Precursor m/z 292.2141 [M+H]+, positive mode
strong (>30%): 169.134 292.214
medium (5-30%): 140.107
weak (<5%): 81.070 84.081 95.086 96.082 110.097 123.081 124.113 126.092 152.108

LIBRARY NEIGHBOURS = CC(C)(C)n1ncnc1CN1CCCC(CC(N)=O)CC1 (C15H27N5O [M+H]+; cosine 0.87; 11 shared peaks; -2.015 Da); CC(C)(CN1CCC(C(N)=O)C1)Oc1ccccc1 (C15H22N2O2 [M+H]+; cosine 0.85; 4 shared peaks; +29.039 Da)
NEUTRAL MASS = 291.2059
FORMULA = C15H25N5O
PRECURSOR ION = C15H26N5O+
FRAGMENTS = 169.134 C9H17N2O+, 140.107 C8H14NO+, 110.097 C7H12N+
SMILES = NC(=O)CCC1CCCN(Cc2nnc3n2CCCC3)C1
INSTRUMENT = Bruker timsTOF Pro 2
COLLISION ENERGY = 20/40/60 eV combined
CCS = 167.6
